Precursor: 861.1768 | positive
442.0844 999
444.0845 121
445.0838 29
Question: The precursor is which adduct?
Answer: [2M+Na]+
Question: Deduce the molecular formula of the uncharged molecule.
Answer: C22H17N3O4S
Question: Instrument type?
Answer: Bruker timsTOF Pro 2
Question: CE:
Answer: 20/40/60 eV combined
Question: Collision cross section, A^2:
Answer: 276.4
